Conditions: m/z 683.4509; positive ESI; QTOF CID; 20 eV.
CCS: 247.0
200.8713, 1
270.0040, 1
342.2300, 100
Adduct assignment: [2M+H]+. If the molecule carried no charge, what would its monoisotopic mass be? 341.2216. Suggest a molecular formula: C19H27N5O. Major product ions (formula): 342.2300 C19H28N5O+.
